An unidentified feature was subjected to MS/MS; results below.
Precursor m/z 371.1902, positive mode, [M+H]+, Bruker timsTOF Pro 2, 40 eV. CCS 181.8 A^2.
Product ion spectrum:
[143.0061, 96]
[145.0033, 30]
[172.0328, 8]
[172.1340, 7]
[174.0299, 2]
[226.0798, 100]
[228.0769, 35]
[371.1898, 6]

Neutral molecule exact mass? 370.1823
Which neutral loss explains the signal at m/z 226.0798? C7H15NO2
Which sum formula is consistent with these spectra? C19H28ClFN2O2
Which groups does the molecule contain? alcohol; secondary amine; tertiary amine; benzene ring; piperidine; aryl fluoride; aryl chloride
Can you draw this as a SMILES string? OCC1(CNC2CCN(Cc3c(F)cccc3Cl)CC2)CCOCC1
